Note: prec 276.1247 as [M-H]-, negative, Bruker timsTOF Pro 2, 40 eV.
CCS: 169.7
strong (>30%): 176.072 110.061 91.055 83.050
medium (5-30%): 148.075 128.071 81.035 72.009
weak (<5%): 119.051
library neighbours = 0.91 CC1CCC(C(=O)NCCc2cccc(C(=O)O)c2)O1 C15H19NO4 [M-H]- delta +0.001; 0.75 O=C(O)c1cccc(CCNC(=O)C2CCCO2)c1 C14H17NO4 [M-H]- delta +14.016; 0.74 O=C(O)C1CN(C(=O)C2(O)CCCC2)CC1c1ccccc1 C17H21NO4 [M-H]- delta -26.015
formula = C15H19NO4
groups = carboxylic acid; amide; benzene ring
name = 4-{2-[(5-methyloxolan-2-yl)formamido]ethyl}benzoic acid
smiles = O=C(NCCc1ccc(C(=O)O)cc1)C1CCC(C)O1
